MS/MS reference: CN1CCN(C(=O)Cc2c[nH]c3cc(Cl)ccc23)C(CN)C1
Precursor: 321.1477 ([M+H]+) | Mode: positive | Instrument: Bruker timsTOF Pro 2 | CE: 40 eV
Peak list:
70.0657:5[C4H8N+] 84.0814:5[C5H10N+] 96.0813:7[C6H10N+] 113.1083:35[C6H13N2+] 157.0531:7 164.0272:100[C9H7ClN+] 178.0424:5 192.0218:15[C10H7ClNO+] 261.0794:23[C14H14ClN2O+] 303.1376:33[C16H20ClN4+]
CCS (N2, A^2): 175.8
